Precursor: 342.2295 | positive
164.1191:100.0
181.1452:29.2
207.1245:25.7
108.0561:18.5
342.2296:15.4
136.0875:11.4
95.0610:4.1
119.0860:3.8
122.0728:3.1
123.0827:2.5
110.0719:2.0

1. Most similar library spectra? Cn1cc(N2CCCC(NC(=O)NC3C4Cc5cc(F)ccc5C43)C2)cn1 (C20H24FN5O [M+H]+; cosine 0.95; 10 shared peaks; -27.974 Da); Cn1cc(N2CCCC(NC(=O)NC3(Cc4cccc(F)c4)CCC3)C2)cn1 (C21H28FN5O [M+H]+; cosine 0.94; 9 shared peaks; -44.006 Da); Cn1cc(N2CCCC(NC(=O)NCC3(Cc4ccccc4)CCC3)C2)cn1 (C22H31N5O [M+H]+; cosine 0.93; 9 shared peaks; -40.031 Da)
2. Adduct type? [M+H]+
3. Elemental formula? C19H27N5O
4. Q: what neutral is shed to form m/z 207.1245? C9H13N
5. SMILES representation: Cc1cccc(CCNC(=O)NC2CCCN(c3cnn(C)c3)C2)c1
6. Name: 1-[1-(1-methyl-1H-pyrazol-4-yl)piperidin-3-yl]-3-[2-(3-methylphenyl)ethyl]urea
7. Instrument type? Bruker timsTOF Pro 2
8. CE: stepped 20/40/60 eV
9. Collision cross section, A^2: 184.2
